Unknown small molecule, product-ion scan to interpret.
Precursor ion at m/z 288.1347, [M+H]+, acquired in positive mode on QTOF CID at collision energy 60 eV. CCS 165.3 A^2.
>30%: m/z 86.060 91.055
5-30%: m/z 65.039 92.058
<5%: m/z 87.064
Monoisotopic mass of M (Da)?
287.1270
Formula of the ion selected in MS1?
C15H18N3O3+
Assign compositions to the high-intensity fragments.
91.055 C7H7+; 86.060 C4H8NO+
Which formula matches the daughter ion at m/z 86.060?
C4H8NO+
Which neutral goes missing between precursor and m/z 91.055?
C8H11N3O3
Which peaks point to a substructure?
91.055 = benzyl/tropylium
Which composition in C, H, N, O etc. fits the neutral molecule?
C15H17N3O3
Unsaturation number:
9
What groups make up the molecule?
amide; benzene ring; morpholine
Canonical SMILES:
Cc1nc(C2COCCN2C(=O)Cc2ccccc2)no1
